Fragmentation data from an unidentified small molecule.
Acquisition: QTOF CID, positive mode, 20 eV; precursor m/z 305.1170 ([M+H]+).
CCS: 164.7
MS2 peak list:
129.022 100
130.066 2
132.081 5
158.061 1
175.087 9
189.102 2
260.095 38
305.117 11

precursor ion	C15H18ClN4O+
neutral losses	CH3NO (formamide (or NH3 + CO)) to 260.095
formula	C15H17ClN4O
rdbe	9
smiles	NC(=O)C1Cc2ccccc2CN1Cc1c(Cl)cnn1C
